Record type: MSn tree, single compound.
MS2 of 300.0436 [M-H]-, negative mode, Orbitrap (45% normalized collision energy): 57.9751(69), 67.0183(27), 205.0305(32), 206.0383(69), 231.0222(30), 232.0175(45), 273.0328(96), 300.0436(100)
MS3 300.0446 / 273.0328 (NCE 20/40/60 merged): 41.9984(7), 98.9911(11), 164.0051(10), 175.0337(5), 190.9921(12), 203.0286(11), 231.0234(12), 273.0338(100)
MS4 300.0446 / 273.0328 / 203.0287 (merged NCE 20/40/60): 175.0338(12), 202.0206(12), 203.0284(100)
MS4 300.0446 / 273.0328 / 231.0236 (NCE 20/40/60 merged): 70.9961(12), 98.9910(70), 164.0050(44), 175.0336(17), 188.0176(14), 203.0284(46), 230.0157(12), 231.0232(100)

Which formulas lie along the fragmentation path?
C14H10N3O3S-, minus CHN gives C13H9N2O3S-, minus C2H2O gives C11H7N2O2S-
formula	C14H11N3O3S
smiles	c12ccc(NC(C)=O)cc1sc(NC(=O)c1ccco1)n2
